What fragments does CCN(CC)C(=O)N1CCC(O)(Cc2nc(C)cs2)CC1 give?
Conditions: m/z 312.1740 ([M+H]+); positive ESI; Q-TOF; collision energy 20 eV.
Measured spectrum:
72.045;74 "C3H6NO+" / 74.097;22 "C4H12N+" / 100.076;862 "C5H10NO+" / 166.069;935 "C9H12NS+" / 178.069;306 "C10H12NS+" / 195.095;623 "C10H15N2S+" / 221.075;515 "C11H13N2OS+" / 239.085;378 "C11H15N2O2S+" / 294.164;1000 "C15H24N3OS+" / 312.174;266 "C15H26N3O2S+"
Collision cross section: 168.7
